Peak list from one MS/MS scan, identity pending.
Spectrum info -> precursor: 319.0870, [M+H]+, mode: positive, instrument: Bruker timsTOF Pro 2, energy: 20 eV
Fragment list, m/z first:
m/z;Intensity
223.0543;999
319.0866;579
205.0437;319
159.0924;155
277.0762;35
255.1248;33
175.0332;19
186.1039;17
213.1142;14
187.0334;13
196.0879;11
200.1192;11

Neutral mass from [M+H]+: 319.0870 - 1.0073 = 318.0797 Da.
10 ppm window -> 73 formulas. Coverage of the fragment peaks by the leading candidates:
C11H15FN4O4S -0.3 ppm, 100%
C7H20ClN6O2PS +0.8 ppm, 100%
C12H19N2O4PS -1.9 ppm, 100%
C14H14N4O3S +3.3 ppm, 100%
Fragment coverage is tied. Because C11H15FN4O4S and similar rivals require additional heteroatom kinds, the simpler C14H14N4O3S is chosen (+3.3 ppm; RDBE 10).
Fragment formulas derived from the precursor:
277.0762 C12H13N4O2S+, loss of C2H2O
223.0543 C10H11N2O2S+, loss of C4H4N2O
205.0437 C10H9N2OS+, loss of C4H6N2O2
159.0924 C10H11N2+, loss of C4H4N2O3S
These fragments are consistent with 5-methyl-3-({[1-(2-methylphenyl)-1H-imidazol-2-yl]sulfonyl}methyl)-1,2,4-oxadiazole, C14H14N4O3S (Cc1nc(CS(=O)(=O)c2nccn2-c2ccccc2C)no1).
Be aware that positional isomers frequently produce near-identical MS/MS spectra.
